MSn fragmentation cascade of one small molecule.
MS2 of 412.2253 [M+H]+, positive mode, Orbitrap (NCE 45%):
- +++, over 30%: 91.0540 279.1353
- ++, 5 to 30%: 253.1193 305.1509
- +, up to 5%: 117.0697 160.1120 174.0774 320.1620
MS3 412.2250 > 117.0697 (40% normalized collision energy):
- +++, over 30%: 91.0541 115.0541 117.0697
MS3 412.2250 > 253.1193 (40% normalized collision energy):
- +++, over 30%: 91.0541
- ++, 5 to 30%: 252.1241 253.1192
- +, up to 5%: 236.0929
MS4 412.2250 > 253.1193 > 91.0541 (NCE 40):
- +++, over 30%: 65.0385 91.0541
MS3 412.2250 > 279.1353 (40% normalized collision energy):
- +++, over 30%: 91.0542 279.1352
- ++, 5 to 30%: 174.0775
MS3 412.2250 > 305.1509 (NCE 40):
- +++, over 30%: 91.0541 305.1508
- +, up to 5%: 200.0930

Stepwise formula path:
C24H26N7+ -(C15H17N7)-> C9H9+
C24H26N7+ -(C11H13N)-> C13H13N6+ -(C6H6N6)-> C7H7+
C24H26N7+ -(C9H11N)-> C15H15N6+
C24H26N7+ -(C7H9N)-> C17H17N6+
1. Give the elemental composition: C24H25N7
2. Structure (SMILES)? c1ccc(CNc2nc(N3CCN(Cc4ccccc4)CC3)nc3nccnc23)cc1
